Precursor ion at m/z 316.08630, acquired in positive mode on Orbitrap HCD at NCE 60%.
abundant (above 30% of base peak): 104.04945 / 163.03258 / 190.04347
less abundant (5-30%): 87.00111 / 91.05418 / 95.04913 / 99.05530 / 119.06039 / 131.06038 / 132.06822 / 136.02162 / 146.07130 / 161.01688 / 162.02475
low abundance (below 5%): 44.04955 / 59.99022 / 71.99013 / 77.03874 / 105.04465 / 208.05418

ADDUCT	[M+H]+
FRAGMENTS	190.04347 C9H8N3S+, 161.01688 C8H5N2S+, 146.07130 C8H8N3+, 99.05530 C4H7N2O+
FORMULA	C14H13N5O2S
GROUPS	amide; thioether; benzene ring
SMILES	Cc1cc(NC(=O)CSc2ncnn2-c2ccccc2)no1
NAME	N-(5-methyl-3-isoxazolyl)-2-[(1-phenyl-1H-1,2,4-triazol-5-yl)sulfanyl]acetamide
